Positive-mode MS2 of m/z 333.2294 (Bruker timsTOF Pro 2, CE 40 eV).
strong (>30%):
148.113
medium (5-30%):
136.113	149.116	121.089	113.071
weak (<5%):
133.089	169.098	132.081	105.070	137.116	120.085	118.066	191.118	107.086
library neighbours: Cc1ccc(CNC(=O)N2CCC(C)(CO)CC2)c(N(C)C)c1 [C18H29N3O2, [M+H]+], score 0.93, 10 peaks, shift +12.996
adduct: [M+H]+
neutral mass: 332.2212
formula: C18H28N4O2
smiles: CCC(=O)N1CCC(NC(=O)NCc2ccc(C)cc2N(C)C)C1
